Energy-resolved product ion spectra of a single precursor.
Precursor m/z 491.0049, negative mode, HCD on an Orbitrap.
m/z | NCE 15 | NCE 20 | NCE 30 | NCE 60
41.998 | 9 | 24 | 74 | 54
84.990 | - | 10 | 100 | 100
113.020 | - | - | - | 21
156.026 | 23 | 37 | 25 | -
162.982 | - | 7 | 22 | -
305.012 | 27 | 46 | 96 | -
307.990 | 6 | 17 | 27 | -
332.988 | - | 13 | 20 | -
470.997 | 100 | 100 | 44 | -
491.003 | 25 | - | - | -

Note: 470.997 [C17H7ClF7N2O4-] is the top peak at low CE, replaced by 84.990 [CF3O-] once the energy is high.
What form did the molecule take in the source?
[M-H]-
Interpreted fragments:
470.997 C17H7ClF7N2O4-, 332.988 C10H4ClF6N2O2-, 162.982 C3F5O2-, 113.020 C6H3F2-, 84.990 CF3O-, 41.998 CNO-
What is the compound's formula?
C17H9ClF8N2O4
Compound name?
Novaluron
Propose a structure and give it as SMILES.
O=C(NC(=O)c1c(F)cccc1F)Nc1ccc(OC(F)(F)C(F)OC(F)(F)F)c(Cl)c1
